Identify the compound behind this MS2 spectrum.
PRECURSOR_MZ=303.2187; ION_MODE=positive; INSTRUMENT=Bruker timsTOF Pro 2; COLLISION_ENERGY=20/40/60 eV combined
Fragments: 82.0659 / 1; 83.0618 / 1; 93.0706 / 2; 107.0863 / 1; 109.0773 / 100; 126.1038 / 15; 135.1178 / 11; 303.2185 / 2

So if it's [M+H]+, the molecule itself is 303.2187 - 1.0073 = 302.2114 Da.
Candidates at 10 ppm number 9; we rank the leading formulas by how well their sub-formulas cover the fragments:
C14H27FN4O2 -1.3 ppm, 100%
C17H26N4O +2.5 ppm, 100%
C15H31N2O2P -2.9 ppm, 100%
C10H23FN10 +7.6 ppm, 100%
C14H30N4OS -8.6 ppm, 100%
Fragment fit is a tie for C17H26N4O and C10H23FN10. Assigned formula C17H26N4O (+2.5 ppm, RDBE 7).
Interpretation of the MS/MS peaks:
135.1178 C10H15+, loss of C7H12N4O
126.1038 C6H12N3+, loss of C11H15NO
109.0773 C6H9N2+, loss of C11H18N2O
This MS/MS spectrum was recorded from CC(NC(=O)NC12CC3CC(CC(C3)C1)C2)c1ccn(C)n1, which has the formula C17H26N4O.
